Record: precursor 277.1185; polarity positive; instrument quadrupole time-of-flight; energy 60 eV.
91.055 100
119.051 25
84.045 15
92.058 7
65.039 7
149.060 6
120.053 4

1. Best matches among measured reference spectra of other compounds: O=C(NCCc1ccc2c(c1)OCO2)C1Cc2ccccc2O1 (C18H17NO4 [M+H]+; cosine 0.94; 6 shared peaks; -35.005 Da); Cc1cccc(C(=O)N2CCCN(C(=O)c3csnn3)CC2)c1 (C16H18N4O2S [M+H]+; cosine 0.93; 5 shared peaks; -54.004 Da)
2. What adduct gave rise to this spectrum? [M+H]+
3. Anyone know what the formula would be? C14H16N2O4
4. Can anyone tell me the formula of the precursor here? C14H17N2O4+
5. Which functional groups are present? amide, lactam, benzene ring
6. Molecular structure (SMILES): O=C1CCC(C(=O)NCCc2ccc3c(c2)OCO3)N1
7. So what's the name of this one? N-[2-(1,3-dioxaindan-5-yl)ethyl]-5-oxopyrrolidine-2-carboxamide
